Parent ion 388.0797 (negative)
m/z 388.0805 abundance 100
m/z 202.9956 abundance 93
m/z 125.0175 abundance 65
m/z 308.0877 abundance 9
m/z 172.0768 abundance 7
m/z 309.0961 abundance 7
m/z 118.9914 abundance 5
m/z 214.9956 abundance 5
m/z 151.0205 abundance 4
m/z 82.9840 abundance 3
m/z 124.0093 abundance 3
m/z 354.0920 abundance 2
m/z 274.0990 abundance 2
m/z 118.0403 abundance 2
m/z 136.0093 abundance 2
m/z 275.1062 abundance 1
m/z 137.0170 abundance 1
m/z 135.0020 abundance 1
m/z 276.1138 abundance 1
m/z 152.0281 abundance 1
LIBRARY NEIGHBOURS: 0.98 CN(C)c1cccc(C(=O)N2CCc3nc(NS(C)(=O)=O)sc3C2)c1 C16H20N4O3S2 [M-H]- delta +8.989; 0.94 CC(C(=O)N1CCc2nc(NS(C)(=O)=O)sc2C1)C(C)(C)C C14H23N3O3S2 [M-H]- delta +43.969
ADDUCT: [M-H]-
NEUTRAL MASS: 389.0868
CANDIDATE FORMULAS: C11H21Cl2N5O6 (+0.2 ppm), C18H19N3O3S2 (+0.5 ppm), C11H16FN9O2S2 (+4.5 ppm), C14H16F5NO6 (-7.2 ppm), C20H15ClF3N3 (-9.5 ppm); 157 CHNOPSFCl formulas within 10 ppm
FORMULA: C18H19N3O3S2
PRECURSOR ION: C18H18N3O3S2-
SMILES: c12nc(NS(C)(=O)=O)sc1CN(C(=O)c1ccc3c(c1)CCC=C3)CC2
INSTRUMENT: Bruker timsTOF Pro 2
COLLISION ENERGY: stepped 20/40/60 eV
CCS: 199.8
